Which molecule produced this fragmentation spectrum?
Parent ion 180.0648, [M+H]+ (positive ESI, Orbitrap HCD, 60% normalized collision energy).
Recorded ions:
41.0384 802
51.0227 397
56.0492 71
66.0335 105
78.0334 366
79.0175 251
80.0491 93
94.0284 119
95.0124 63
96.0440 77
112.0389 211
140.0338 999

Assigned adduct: [M+H]+. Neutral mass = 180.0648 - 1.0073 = 179.0575 Da.
Exam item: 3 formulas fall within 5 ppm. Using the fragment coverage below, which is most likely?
C4H10ClN5O +0.8 ppm, 25%
C7H11F2NS -2.8 ppm, 69%
C9H9NO3 -4.0 ppm, 100%
Anyone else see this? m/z 79.0175 fits C5H3O+ from C9H9NO3 but nothing from C7H11F2NS.
Taking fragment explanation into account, C9H9NO3 ranks highest (-4.0 ppm; RDBE 6).
Fragment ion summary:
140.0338 C6H6NO3+, loss of C3H4
112.0389 C5H6NO2+, loss of C4H4O
96.0440 C5H6NO+, loss of C4H4O2
94.0284 C5H4NO+, loss of C4H6O2
80.0491 C5H6N+, loss of C4H4O3
79.0175 C5H3O+, loss of C4H7NO2
78.0334 C5H4N+, loss of C4H6O3
66.0335 C4H4N+, loss of C5H6O3
41.0384 C3H5+, loss of C6H5NO3
Top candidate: 1-cyclopropyl-6-oxo-1,6-dihydropyridine-3-carboxylic acid, C9H9NO3, SMILES O=C(O)c1ccc(=O)n(C2CC2)c1
